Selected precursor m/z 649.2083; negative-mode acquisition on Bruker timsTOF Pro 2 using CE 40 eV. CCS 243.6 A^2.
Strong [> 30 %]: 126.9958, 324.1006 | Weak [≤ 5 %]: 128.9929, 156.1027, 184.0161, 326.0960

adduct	[2M-H]-
formula	C16H20ClNO4
precursor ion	C32H39Cl2N2O8-
fragments	324.1006 C16H19ClNO4-; 126.9958 C6H4ClO-
groups	carboxylic acid, amide, benzene ring, aryl chloride
smiles	O=C(O)CC1CCCN(C(=O)COc2ccccc2Cl)CC1
